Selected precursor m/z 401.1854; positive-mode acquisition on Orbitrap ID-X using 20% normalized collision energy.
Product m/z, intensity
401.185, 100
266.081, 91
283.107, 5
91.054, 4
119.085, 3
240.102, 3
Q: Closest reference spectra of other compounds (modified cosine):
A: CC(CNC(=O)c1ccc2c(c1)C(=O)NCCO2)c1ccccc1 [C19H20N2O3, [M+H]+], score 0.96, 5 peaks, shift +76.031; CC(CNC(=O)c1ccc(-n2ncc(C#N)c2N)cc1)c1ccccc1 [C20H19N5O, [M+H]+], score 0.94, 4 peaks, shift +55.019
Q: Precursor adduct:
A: [M+H]+
Q: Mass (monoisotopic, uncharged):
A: 400.1787
Q: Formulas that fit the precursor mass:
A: C25H24N2O3 (-1.4 ppm), C12H29ClN8O3S (+2.3 ppm), C10H22F6N8O2 (+2.8 ppm), C15H33N2O6PS (-3.9 ppm), C19H29ClN2O5 (+4.1 ppm); 55 CHNOPSFCl formulas within 5 ppm
Q: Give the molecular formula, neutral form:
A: C25H24N2O3
Q: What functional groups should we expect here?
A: amide, lactam, benzene ring
Q: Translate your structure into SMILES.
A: CCN1C(=O)c2ccccc2Oc2ccc(C(=O)NCC(C)c3ccccc3)cc21
Q: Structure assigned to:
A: 10-ETHYL-11-OXO-N-(2-PHENYLPROPYL)-10,11-DIHYDRODIBENZO[B,F][1,4]OXAZEPINE-8-CARBOXAMIDE
